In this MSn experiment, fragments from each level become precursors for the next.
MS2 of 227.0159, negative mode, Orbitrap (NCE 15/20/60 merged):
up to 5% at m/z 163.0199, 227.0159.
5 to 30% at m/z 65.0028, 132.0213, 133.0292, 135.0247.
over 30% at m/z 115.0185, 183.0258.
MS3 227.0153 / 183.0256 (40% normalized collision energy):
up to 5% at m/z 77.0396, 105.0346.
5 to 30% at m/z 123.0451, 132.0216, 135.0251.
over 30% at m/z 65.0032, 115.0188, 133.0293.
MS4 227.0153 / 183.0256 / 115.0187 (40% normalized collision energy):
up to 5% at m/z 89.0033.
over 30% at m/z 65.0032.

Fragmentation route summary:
C10H5F2O4-, minus CO2 gives C9H5F2O2-, minus CH2F2O gives C8H3O-
{"adduct": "[M-H]-", "formula": "C10H6F2O4", "smiles": "O=C(O)c1cc2ccc(OC(F)F)cc2o1"}
